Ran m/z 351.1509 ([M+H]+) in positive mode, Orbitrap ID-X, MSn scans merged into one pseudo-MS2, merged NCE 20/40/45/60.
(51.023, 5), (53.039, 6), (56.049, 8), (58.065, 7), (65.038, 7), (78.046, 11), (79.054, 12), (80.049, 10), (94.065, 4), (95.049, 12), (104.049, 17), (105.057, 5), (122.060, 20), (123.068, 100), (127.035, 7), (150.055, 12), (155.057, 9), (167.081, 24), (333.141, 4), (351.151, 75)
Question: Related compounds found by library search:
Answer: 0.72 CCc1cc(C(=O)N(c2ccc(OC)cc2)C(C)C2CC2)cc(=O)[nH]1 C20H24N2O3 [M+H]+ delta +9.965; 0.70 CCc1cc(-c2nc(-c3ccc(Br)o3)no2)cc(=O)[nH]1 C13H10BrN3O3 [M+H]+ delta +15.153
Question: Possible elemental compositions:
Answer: C10H24F2N4O5S (+0.2 ppm), C18H20F2N2O3 (-1.6 ppm), C13H23FN4O4S (+3.5 ppm); 36 CHNOPSFCl formulas within 5 ppm
Question: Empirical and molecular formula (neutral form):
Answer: C18H20F2N2O3
Question: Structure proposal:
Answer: N(C(=O)c1cc(CC)[nH]c(=O)c1)C(CC)C(O)c1c(F)cccc1F
